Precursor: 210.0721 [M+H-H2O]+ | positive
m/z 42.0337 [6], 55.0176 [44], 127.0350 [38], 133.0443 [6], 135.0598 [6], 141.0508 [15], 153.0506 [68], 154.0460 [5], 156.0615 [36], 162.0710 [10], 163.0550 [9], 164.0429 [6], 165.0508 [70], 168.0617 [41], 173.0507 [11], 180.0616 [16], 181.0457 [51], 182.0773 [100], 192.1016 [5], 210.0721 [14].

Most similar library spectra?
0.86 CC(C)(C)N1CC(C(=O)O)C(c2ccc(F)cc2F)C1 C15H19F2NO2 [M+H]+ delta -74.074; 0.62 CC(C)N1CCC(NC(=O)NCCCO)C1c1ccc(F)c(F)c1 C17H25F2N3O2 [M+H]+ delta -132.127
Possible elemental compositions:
C11H11F2NO2 (-1.7 ppm), C14H10FNO (+3.3 ppm), C7H18NO3PS (+3.9 ppm); 6 CHNOPSFCl formulas within 5 ppm
What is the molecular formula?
C11H11F2NO2
Deduced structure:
O=C(O)C1CNCC1c1ccc(F)cc1F
Library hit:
(3S,4R)-4-(2,4-DIFLUOROPHENYL)PYRROLIDINE-3-CARBOXYLIC ACID
Which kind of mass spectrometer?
Orbitrap ID-X
CE:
NCE 30%
